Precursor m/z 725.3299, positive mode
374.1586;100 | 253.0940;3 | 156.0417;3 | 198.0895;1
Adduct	[2M+Na]+
Formula	C19H21N5O2
Fragments	374.1586 C19H21N5NaO2+
Groups	amide, methoxy, benzene ring, pyrrolidine, pyrimidine
Smiles	COc1ccccc1CC1CCCN1C(=O)Cc1nc2ncccn2n1
Instrument	Bruker timsTOF Pro 2
Collision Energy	60 eV
Ccs	264.6
